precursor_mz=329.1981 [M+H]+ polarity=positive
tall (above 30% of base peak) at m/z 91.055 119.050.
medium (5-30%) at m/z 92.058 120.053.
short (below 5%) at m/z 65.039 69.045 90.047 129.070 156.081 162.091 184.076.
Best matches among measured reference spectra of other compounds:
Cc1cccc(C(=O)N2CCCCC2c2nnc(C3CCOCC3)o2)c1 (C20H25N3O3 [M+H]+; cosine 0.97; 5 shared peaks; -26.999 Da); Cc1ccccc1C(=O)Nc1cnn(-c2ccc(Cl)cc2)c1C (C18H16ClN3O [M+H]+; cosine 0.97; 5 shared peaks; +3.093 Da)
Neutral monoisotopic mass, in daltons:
328.1899
Formula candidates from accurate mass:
C15H25FN4O3 (-0.7 ppm), C16H29N2O3P (-2.3 ppm), C18H24N4O2 (+2.7 ppm), C15H28ClF3N2 (+4.6 ppm); 29 CHNOPSFCl formulas within 10 ppm
Q: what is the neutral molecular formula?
C18H24N4O2
Which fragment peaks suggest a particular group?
91.055 = benzyl/tropylium
Detected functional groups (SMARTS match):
amide; methoxy; tertiary amine; benzene ring; pyrrolidine; imidazole
Which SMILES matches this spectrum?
c1cnc(C2CC(OC)CN2Cc2cccc(C(=O)N(C)C)c2)[nH]1
Assigned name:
3-{[(4R)-2-(1H-imidazol-2-yl)-4-methoxypyrrolidin-1-yl]methyl}-N,N-dimethylbenzamide
Which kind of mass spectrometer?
Bruker timsTOF Pro 2
Collision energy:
60 eV
CCS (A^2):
174.5
